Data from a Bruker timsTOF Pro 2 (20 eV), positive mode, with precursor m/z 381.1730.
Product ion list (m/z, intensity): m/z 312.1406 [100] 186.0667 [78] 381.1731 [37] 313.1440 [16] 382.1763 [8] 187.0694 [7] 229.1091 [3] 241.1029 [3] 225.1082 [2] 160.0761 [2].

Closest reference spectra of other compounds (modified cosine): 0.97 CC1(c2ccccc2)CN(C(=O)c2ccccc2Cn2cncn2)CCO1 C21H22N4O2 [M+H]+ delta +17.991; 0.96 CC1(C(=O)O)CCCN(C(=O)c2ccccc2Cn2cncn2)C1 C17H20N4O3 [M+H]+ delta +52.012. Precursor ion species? [M+H]+. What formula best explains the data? C21H21FN4O2. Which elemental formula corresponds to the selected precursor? C21H22FN4O2+. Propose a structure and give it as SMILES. Cc1cc(C2CN(C(=O)c3ccccc3Cn3cncn3)CCO2)ccc1F.
